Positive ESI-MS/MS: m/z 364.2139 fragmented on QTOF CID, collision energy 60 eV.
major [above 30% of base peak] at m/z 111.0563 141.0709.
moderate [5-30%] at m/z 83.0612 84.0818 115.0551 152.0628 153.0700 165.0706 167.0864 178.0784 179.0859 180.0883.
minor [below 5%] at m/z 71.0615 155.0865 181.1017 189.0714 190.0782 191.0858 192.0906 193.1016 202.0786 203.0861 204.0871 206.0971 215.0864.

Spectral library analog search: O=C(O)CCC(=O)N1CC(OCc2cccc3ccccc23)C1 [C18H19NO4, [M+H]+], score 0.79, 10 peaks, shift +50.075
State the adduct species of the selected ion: [M+H]+
Neutral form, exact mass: 363.2059
Possible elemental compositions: C13H27ClFN9 (+1.2 ppm), C21H25N5O (+2.0 ppm), C10H28ClF2N9O (-2.0 ppm), C16H25F4N5 (+5.5 ppm); 31 CHNOPSFCl formulas within 10 ppm
Formula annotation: C21H25N5O
Which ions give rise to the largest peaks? 167.0864 C13H11+, 165.0706 C13H9+, 141.0709 C11H9+
Fragment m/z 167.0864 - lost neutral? C8H15N5O
Functional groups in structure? amide; primary amine; benzene ring; pyrrolidine
Candidate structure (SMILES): C(N)Cn1cc(C(=O)N2CCCC2(C)Cc2cccc3ccccc23)nn1
